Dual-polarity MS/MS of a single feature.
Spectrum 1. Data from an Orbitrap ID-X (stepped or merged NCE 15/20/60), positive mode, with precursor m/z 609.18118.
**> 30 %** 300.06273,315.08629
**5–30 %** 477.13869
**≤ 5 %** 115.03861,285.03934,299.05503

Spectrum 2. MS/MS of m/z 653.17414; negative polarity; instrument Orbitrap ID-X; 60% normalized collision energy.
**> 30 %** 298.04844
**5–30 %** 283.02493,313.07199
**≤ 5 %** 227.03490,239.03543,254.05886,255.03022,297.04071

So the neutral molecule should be 608.1739 from 609.18118 as [M+H]+; 608.1759 from 653.17414 as [M+HCOO]-.
formula	C28H32O15
fragments	from the [M+H]+ precursor, 477.13869 C23H25O11+, 315.08629 C17H15O6+, 300.06273 C16H12O6+
name	Kakkalide
smiles	c1(OC)ccc(-c2coc3cc(OC4OC(COC5OCC(O)C(O)C5O)C(O)C(O)C4O)c(OC)c(O)c3c2=O)cc1
reported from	Pueraria montana
